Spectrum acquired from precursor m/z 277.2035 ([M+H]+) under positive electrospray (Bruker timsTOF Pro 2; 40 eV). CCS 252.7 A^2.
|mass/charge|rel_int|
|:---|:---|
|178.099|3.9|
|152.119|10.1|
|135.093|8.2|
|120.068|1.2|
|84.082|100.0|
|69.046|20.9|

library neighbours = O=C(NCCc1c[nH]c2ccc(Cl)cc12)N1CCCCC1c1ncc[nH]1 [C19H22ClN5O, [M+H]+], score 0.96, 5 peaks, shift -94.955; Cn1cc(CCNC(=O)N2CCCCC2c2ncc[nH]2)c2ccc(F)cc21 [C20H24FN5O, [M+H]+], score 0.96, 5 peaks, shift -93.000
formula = C15H24N4O
fragments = 178.099 C9H12N3O+; 152.119 C8H14N3+; 135.093 C8H11N2+; 84.082 C5H10N+; 69.046 C3H5N2+
diagnostic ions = 84.082 = tetrahydropyridinium (piperidine type)
rdbe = 6
groups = urea, piperidine, imidazole
smiles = O=C(NC1CCCCC1)N1CCCCC1c1ncc[nH]1
